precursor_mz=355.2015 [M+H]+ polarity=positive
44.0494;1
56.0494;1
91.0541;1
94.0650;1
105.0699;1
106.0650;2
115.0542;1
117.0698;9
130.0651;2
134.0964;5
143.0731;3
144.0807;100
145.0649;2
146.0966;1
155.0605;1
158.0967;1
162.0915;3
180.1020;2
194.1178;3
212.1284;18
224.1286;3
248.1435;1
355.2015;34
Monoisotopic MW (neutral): 354.1943
Formula: C21H26N2O3
Key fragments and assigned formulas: 212.1284 C11H18NO3+; 144.0807 C10H10N+; 117.0698 C9H9+
Assign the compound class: Yohimbine alkaloids
Natural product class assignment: Alkaloids / Tryptophan alkaloids / Yohimbine-like alkaloids
Enter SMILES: COC(=O)C1C(O)CCC2CN3CCc4c([nH]c5ccccc45)C3CC21
Instrument: Orbitrap ID-X
Energy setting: merged NCE 20/45/60
